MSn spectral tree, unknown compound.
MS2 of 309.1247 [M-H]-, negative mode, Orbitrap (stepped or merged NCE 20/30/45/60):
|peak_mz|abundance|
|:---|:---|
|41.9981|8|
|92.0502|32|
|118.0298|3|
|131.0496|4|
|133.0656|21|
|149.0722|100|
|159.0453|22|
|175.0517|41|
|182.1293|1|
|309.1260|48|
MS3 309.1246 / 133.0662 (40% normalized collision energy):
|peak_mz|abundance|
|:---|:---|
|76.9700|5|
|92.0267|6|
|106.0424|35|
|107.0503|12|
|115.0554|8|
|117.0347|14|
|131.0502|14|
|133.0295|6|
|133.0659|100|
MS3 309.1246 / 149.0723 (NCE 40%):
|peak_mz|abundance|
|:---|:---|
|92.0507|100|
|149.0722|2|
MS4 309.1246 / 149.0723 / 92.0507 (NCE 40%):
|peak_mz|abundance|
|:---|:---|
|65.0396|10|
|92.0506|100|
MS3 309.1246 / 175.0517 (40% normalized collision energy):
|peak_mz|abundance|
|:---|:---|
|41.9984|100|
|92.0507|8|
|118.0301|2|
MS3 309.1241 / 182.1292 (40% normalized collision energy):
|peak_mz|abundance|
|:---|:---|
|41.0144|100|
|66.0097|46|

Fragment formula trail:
C18H17N2O3-, minus C9H8N2O2 gives C9H9O-
C18H17N2O3-, minus C10H8O2 gives C8H9N2O-, minus C2H3NO gives C6H6N-
C18H17N2O3-, minus C9H10O gives C9H7N2O2-
Formula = C18H18N2O3
Smiles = CNC(=O)c1cccc(NC(=O)C2CCOc3ccccc32)c1
